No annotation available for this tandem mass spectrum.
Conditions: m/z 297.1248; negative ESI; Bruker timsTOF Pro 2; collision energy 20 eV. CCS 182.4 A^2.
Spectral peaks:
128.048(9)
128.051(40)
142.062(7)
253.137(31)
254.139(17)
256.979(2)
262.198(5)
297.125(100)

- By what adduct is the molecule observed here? [M-H]-
- Best-fit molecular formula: C17H18N2O3
- What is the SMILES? CC1CCC(C(=O)O)CN1C(=O)c1cccc2cccnc12
